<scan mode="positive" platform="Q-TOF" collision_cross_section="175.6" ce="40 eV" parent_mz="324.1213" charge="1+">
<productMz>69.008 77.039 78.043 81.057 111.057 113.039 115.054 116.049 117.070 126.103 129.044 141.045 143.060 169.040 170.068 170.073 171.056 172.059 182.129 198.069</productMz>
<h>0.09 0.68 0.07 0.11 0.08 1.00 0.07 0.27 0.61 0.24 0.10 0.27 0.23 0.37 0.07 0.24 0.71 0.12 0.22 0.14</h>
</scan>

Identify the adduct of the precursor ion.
[M+H]+
How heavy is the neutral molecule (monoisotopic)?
323.1131
What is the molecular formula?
C15H13N7O2
Fragment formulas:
111.057 C5H7N2O+, 77.039 C6H5+, 69.008 C2HN2O+
What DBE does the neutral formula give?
13
Structural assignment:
CCc1noc(Cn2nnc3c(cnn3-c3ccccc3)c2=O)n1
